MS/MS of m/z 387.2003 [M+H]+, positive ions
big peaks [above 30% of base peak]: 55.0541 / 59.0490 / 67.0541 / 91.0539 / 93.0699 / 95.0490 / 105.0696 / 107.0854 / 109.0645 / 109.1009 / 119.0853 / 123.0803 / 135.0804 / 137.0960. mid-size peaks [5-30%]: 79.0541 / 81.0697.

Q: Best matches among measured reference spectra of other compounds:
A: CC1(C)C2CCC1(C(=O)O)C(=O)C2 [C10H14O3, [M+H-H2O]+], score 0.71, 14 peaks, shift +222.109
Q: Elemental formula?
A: C19H30O8
Q: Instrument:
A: Orbitrap ID-X
Q: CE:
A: NCE 60
